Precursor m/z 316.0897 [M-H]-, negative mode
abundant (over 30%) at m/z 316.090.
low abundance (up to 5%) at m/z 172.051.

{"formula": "C16H13F2N3O2", "groups": "amide, benzene ring, pyrazole", "smiles": "Cc1[nH]nc2cc(NC(=O)c3cccc(OC(F)F)c3)ccc12", "instrument": "Orbitrap ID-X", "collision_energy": "20% (normalized)"}
